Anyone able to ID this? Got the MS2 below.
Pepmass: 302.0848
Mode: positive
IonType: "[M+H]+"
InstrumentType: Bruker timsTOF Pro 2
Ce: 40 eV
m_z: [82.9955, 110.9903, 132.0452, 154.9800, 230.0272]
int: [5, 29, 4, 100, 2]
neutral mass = 301.0773
precursor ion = C16H16NO3S+
fragments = 154.9800 C6H3O3S+; 110.9903 C5H3OS+; 82.9955 C4H3S+
formula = C16H15NO3S
rdbe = 10
groups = carboxylic acid, amide, benzene ring, thiophene
smiles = O=C(O)c1ccc(C(=O)N(CC2CC2)c2ccccc2)s1
